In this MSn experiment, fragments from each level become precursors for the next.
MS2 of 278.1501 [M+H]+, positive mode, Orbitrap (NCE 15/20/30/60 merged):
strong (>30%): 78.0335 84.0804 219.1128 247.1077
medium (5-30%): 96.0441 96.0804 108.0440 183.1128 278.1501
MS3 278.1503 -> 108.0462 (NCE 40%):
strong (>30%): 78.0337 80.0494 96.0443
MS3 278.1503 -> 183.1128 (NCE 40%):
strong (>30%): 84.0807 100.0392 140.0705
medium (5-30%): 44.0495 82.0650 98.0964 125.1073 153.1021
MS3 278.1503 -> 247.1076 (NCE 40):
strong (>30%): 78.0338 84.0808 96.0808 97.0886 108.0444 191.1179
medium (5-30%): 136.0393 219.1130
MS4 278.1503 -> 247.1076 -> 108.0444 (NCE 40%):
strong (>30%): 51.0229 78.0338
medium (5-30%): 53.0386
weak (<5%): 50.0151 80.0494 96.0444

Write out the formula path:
C14H20N3O3+ -(C5H5NO)-> C9H15N2O2+
C14H20N3O3+ -(CH5N)-> C13H15N2O3+ -(C7H9NO2)-> C6H6NO+
formula	C14H19N3O3
smiles	CNC(=O)C1CCCCN1C(=O)COc1cccnc1
